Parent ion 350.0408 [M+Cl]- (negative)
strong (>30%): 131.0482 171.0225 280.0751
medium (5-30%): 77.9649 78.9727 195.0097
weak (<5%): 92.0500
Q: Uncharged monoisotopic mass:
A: 315.0711
Q: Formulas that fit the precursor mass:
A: C12H17N3O3S2 (+0.8 ppm), C20H13NOS (-1.2 ppm), C17H14FNO2S (-4.9 ppm); 31 CHNOPSFCl formulas within 5 ppm
Q: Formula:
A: C12H17N3O3S2
Q: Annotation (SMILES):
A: NS(=O)(=O)c1ccc(NC(=S)NCC2CCCO2)cc1
Q: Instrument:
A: Orbitrap ID-X
Q: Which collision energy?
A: 60% (normalized)
